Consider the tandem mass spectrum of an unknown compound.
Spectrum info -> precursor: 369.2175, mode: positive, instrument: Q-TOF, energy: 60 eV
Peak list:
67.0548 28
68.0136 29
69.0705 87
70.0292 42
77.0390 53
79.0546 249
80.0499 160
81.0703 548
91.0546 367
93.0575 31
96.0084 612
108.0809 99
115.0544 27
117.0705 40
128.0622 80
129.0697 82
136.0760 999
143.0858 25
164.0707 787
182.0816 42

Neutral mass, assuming [M+H]+: 369.2175 - 1.0073 = 368.2102 Da.
My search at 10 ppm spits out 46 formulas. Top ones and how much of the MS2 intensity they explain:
C22H28N2O3 +0.6 ppm, 96%
C19H29FN2O4 -2.5 ppm, 96%
C16H29N6O2P +3.4 ppm, 96%
C15H25FN8O2 +4.8 ppm, 96%
Candidate C22H28N2O3 preferred (+0.6 ppm, RDBE 10); candidates such as C19H29FN2O4 achieve the same coverage only with more heteroatom kinds.
Fragment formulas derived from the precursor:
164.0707 C9H10NO2+, loss of C13H19NO
136.0760 C8H10NO+, loss of C14H19NO2
108.0809 C7H10N+, loss of C15H19NO3
96.0084 C4H2NO2+, loss of C18H27NO
91.0546 C7H7+, loss of C15H22N2O3; benzyl/tropylium
81.0703 C6H9+, loss of C16H20N2O3
80.0499 C5H6N+, loss of C17H23NO3
79.0546 C6H7+, loss of C16H22N2O3
69.0705 C5H9+, loss of C17H20N2O3
Possible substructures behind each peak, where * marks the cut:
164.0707 *C(=O)c1coc(C2CCCC2)n1
136.0760 *c1coc(C2CCCC2)n1
96.0084 *C(=O)c1coc(*)n1
91.0546 *Cc1ccccc1
Candidate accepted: c1oc(C2CCCC2)nc1C(=O)N1CCC(CO)(Cc2ccccc2)CC1, C22H28N2O3.
